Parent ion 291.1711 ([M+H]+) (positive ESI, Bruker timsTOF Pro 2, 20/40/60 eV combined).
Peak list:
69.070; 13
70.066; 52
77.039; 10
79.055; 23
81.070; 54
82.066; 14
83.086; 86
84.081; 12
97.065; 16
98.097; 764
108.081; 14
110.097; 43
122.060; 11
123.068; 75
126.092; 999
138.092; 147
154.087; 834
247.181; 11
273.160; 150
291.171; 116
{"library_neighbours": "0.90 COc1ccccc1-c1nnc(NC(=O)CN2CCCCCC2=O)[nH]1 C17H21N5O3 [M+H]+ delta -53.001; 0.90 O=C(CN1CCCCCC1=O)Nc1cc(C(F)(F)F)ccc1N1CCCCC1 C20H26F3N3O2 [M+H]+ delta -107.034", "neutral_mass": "290.1630", "formula": "C16H22N2O3", "neutral_losses": "H2O (water) to 273.160", "smiles": "COc1ccc(C)cc1NC(=O)C1(C)CCCCNC1=O"}
